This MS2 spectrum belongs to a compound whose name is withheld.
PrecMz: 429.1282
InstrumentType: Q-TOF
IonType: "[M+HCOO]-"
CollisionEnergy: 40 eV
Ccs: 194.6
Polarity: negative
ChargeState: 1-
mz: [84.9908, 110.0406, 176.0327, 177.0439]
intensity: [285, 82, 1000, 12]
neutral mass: 384.1297
precursor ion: C19H20F3N2O6-
fragments: 176.0327 C7H5F3NO-; 84.9908 CF3O-
formula: C18H19F3N2O4
rdbe: 9
groups: methoxy, urea, benzene ring, trifluoromethyl
smiles: COc1ccc(CCNC(=O)Nc2ccc(OC(F)(F)F)cc2)cc1OC
